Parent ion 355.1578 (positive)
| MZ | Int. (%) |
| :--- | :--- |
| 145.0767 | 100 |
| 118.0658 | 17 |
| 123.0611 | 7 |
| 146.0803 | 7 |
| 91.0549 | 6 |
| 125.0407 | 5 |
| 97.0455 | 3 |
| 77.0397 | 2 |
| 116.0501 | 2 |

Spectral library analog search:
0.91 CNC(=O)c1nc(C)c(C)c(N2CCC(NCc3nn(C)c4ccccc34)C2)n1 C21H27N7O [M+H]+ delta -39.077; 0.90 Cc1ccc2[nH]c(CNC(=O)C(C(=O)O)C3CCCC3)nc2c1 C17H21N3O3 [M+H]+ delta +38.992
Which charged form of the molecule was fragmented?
[M+H]+
Which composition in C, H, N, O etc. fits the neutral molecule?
C19H19FN4O2
SMILES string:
Cc1cccc2[nH]c(CNC(=O)N3CCOc4cc(F)ccc4C3)nc12
MS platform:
Bruker timsTOF Pro 2
CE:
60 eV
